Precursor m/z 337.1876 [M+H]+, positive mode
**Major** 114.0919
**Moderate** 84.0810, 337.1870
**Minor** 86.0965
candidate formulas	C16H24N4O4 (+1.7 ppm), C9H21F5N8 (-1.8 ppm), C17H25FN4S (+5.7 ppm), C12H20N10O2 (+9.7 ppm), C13H25F5N2O2 (-9.8 ppm); 29 CHNOPSFCl formulas within 10 ppm
formula	C16H24N4O4
smiles	CCN1CCOCC1C(=O)N1CC(OCc2nc(C3CC3)no2)C1
instrument	Bruker timsTOF Pro 2
collision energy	20/40/60 eV combined
ccs	185.6
